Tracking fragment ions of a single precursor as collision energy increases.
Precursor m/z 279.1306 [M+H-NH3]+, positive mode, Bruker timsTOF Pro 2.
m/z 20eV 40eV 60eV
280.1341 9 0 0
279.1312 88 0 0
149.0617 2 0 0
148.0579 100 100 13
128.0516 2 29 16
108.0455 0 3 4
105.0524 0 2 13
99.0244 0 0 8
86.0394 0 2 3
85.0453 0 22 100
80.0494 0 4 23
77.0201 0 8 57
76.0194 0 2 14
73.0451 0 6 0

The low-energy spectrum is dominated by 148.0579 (C6H8F2NO+), the high-energy spectrum by 85.0453 (C5H6F+).
{"fragments": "148.0579 C6H8F2NO+; 128.0516 C6H7FNO+; 105.0524 C5H7F2+; 85.0453 C5H6F+; 80.0494 C5H6N+; 77.0201 C3H3F2+", "formula": "C15H19F2N3O", "smiles": "NC1c2ccccc2CC1NC(=O)N1CCC(F)(F)CC1"}
